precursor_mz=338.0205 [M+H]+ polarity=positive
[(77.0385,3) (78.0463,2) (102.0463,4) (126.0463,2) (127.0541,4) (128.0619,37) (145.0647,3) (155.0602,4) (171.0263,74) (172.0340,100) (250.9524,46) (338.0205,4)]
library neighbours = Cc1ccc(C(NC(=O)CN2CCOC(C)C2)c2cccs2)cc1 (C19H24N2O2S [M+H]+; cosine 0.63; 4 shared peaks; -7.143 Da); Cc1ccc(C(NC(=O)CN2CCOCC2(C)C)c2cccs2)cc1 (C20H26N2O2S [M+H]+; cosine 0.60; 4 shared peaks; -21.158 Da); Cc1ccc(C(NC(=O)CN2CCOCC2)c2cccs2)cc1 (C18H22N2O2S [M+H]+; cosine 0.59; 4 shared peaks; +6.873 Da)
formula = C15H16BrNOS
fragments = 250.9524 C11H8BrS+; 172.0340 C11H8S+; 171.0263 C11H7S+
smiles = Brc1cc(CN2CCOCC2)c(-c2ccccc2)s1
name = 4-[(5-bromo-2-phenyl-3-thienyl)methyl]morpholine
instrument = Orbitrap ID-X, MSn scans merged into one pseudo-MS2
collision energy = merged NCE 20/30/40/60
